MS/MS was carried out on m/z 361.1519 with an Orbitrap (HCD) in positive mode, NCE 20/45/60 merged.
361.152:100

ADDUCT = [M+Na]+
CANDIDATE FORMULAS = C20H22N2O3 (-1.1 ppm), C16H26F3O2P (+1.3 ppm), C12H24ClFN6O2 (-1.9 ppm), C14H23N6O2P (+2.0 ppm); 22 CHNOPSFCl formulas within 5 ppm
FORMULA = C20H22N2O3
RDBE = 11
